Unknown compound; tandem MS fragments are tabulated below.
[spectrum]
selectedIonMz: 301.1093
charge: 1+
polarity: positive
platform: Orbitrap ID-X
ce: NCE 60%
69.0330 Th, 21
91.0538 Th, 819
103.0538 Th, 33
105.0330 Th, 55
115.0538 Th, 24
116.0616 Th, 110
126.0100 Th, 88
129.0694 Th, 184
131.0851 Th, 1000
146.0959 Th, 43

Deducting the [M+H]+ adduct from the precursor gives 301.1093 - 1.0073 = 300.1020 Da.
24 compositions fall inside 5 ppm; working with C17H17ClN2O (-3.1 ppm; RDBE 10).
Fragment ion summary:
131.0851 C10H11+, loss of C7H7ClN2O
129.0694 C10H9+, loss of C7H9ClN2O
126.0100 C6H5ClN+, loss of C11H13NO
116.0616 C9H8+, loss of C8H10ClN2O
91.0538 C7H7+, loss of C10H11ClN2O; benzyl/tropylium
Fragment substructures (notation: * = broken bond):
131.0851 *CCC(C*)c1ccccc1
129.0694 *CCC(C*)c1ccccc1
126.0100 *Nc1ccc(Cl)cc1
91.0538 *C(*)c1ccccc1
The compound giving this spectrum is N-(4-chlorophenyl)-3-phenylpyrrolidine-1-carboxamide, C17H17ClN2O, SMILES O=C(Nc1ccc(Cl)cc1)N1CCC(c2ccccc2)C1.
